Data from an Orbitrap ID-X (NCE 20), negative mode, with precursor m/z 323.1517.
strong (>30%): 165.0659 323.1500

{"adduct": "[M-H]-", "formula": "C18H20N4O2", "precursor_ion": "C18H19N4O2-", "smiles": "Cc1cc(C)c(C(=O)NCCc2nc3ccccc3n2C)c(=O)[nH]1"}
